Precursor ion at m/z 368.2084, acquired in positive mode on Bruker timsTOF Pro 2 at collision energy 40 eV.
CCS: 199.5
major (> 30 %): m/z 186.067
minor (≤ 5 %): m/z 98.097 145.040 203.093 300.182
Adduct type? [M+H]+. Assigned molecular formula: C20H25N5O2. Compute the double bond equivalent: 11. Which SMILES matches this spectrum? Cc1c(C(=O)NC2CCN(C(=O)C3CC3)CC2C)cnn1-c1ccncc1.
